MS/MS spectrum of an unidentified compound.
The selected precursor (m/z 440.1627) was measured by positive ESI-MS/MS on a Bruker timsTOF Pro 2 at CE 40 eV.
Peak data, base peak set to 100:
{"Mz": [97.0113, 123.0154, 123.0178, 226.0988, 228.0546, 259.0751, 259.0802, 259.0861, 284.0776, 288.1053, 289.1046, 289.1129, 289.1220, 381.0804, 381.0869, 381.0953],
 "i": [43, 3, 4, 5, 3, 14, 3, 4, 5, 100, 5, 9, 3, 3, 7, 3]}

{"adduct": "[M+Na]+", "neutral_mass": "417.1722", "precursor_ion": "C21H27N3NaO4S+", "fragments": "381.0869 C18H18N2NaO4S+; 288.1053 C16H18NO2S+; 259.0802 C15H15O2S+; 123.0178 C5H3N2O2+; 97.0113 C5H5S+", "formula": "C21H27N3O4S", "groups": "amide, methoxy, tertiary amine, urea, benzene ring, thiophene", "smiles": "CCCNC(=O)NC(=O)CN1CCc2cc(OC)c(OC)cc2C1c1cccs1", "name": "1-{2-[6,7-dimethoxy-1-(thiophen-2-yl)-1,2,3,4-tetrahydroisoquinolin-2-yl]acetyl}-3-propylurea"}
